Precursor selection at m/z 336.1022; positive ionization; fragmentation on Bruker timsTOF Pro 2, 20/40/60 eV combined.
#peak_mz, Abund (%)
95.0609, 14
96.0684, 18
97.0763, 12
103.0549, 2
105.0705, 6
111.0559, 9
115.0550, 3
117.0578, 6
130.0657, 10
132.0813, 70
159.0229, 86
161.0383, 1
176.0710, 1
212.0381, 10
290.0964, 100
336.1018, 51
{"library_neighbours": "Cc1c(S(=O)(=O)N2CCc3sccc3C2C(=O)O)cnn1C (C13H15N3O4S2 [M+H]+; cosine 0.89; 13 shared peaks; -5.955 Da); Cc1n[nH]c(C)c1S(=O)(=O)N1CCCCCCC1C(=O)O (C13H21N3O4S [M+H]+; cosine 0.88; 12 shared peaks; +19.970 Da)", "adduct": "[M+H]+", "formula": "C15H17N3O4S", "precursor_ion": "C15H18N3O4S+", "groups": "carboxylic acid; sulfonamide; benzene ring; pyrazole", "smiles": "Cc1c(S(=O)(=O)N2CCc3ccccc3C2C(=O)O)cnn1C"}
